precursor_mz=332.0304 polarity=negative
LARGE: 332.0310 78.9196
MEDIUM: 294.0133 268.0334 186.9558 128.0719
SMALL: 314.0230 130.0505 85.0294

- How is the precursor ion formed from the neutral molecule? [M-H]-
- Give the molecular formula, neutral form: C13H17BrFNO3
- Which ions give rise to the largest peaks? 186.9558 C7H5BrF-, 128.0719 C6H10NO2-, 78.9196 Br-
- Diagnostic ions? 78.9196 = bromide
- Annotation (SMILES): CCN(Cc1cc(Br)ccc1F)CC(C)(O)C(=O)O
- Instrument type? Bruker timsTOF Pro 2
- Which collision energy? stepped 20/40/60 eV
- Collision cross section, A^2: 166.7
